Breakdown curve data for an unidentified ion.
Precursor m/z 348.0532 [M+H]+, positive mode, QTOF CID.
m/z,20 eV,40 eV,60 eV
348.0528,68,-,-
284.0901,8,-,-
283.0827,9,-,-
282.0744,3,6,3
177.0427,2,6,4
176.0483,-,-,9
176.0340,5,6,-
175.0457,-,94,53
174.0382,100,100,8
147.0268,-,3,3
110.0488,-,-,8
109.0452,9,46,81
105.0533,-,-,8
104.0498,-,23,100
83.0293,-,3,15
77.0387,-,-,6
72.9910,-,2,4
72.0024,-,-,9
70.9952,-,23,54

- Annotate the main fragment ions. 109.0452 C7H6F+
- Which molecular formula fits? C17H14FNO2S2
- Assigned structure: O=S(=O)(Cc1csc(-c2ccccc2)n1)Cc1ccccc1F
